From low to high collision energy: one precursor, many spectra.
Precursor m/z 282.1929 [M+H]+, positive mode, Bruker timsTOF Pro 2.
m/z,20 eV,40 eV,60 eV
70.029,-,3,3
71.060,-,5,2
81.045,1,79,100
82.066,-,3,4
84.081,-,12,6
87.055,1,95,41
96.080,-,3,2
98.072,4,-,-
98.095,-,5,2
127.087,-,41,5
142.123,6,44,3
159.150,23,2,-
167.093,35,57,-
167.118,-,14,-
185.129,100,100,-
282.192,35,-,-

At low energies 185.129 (C9H17N2O2+) dominates the spectrum; 81.045 (C4H5N2+) does so at high energies.
1. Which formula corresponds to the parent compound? C13H23N5O2
2. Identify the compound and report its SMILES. CC1CN(CCNC(=O)NCc2cc[nH]n2)CC(C)O1
